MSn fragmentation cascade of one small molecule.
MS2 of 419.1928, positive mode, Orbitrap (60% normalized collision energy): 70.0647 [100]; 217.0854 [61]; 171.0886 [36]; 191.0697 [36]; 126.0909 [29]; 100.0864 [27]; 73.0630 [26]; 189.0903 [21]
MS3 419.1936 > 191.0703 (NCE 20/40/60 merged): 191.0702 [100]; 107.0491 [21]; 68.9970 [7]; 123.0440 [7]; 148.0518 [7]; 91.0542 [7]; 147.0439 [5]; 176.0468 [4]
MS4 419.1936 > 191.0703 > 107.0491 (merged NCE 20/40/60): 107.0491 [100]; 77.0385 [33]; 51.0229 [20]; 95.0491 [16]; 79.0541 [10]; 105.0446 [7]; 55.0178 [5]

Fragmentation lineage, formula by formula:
C20H27N4O6+ -(C9H16N4O3)-> C11H11O3+
Question: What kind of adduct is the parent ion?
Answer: [M+H]+
Question: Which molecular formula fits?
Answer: C20H26N4O6
Question: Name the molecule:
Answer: EiM08-08824
Question: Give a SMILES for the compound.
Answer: C(C)(Oc1ccc2c(CC)cc(=O)oc2c1)C(=O)NC(CCCN=C(N)N)C(=O)O
